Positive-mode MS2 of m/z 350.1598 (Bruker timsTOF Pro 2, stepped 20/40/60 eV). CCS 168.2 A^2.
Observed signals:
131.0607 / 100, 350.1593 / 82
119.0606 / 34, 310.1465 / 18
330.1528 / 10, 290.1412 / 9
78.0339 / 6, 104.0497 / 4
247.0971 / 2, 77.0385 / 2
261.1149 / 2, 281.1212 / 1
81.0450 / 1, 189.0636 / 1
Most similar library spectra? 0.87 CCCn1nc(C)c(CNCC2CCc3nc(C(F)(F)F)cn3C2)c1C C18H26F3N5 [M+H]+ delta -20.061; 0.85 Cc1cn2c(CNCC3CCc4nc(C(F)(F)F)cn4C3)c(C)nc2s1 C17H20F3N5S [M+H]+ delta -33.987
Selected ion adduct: [M+H]+
If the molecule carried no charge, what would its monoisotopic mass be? 349.1514
Which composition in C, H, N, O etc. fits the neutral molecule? C17H18F3N5
Structure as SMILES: FC(F)(F)c1cn2c(n1)CCC(CNCc1cccc3nccn13)C2
